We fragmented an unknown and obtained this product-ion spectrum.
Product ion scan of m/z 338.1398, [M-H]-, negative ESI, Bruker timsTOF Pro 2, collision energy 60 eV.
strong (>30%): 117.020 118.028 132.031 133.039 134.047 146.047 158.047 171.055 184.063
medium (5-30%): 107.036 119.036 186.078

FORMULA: C13H21N7O2S
SMILES: CN(C)S(=O)(=O)N1CCCCC1CNc1ncnc2nc[nH]c12
